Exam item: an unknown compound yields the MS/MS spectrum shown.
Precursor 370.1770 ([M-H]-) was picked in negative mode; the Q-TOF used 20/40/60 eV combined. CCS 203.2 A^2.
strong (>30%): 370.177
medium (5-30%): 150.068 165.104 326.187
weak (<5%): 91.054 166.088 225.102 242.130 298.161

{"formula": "C20H25N3O4", "smiles": "Cc1c(C(=O)N(Cc2ccccc2)C(C)C(=O)O)cnn1C1CCOCC1"}
